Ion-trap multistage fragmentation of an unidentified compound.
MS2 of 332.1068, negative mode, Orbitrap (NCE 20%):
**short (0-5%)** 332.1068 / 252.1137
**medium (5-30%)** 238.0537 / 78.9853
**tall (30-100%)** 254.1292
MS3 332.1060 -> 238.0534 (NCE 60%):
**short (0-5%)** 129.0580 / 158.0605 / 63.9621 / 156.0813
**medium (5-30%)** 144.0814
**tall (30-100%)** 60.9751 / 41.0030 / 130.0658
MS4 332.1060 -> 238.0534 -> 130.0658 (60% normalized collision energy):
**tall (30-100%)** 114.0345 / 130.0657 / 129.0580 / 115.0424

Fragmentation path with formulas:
C16H18N3O3S- -(C5H6N2)-> C11H12NO3S- -(C2H4O3S)-> C9H8N-
ADDUCT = [M-H]-
FORMULA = C16H19N3O3S
SMILES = C(=O)(CN(c1cc(C)ccc1C)S(C)(=O)=O)Nc1cccnc1
